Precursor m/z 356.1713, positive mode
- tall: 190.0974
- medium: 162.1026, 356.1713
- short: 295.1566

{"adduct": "[M+H]+", "formula": "C18H21N5O3", "fragments": "190.0974 C10H12N3O+; 162.1026 C9H12N3+", "smiles": "COC(=O)Nc1ccc(NC(=O)C2CCCN(c3cnccn3)C2)cc1", "instrument": "Orbitrap ID-X", "collision_energy": "NCE 20"}
